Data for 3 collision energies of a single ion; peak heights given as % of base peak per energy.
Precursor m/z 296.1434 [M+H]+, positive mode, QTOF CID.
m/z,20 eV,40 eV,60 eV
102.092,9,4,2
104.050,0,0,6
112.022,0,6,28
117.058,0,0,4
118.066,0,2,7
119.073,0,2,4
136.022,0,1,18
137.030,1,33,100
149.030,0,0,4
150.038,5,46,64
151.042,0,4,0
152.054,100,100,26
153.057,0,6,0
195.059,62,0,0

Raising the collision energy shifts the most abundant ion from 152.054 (C8H10NS+) to 137.030 (C7H7NS+).
Formula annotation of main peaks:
195.059 C9H11N2OS+, 152.054 C8H10NS+, 150.038 C8H8NS+, 137.030 C7H7NS+, 136.022 C7H6NS+, 112.022 C5H6NS+
Best-fit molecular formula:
C14H21N3O2S
Name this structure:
N-[cyclopropyl(5-methyl-1,3-thiazol-2-yl)methyl]-3-methylmorpholine-4-carboxamide
Structure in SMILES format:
Cc1cnc(C(NC(=O)N2CCOCC2C)C2CC2)s1
